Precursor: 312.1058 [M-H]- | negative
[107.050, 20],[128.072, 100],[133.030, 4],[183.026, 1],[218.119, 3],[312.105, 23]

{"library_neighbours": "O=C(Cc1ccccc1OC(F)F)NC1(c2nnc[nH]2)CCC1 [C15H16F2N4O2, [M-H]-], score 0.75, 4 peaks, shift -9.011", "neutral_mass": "313.1126", "formula": "C15H17F2NO4", "precursor_ion": "C15H16F2NO4-", "rdbe": "7", "smiles": "CC1(C(=O)O)CCN(C(=O)Cc2ccccc2OC(F)F)C1", "instrument": "Bruker timsTOF Pro 2", "collision_energy": "20/40/60 eV combined", "ccs": "167.9"}
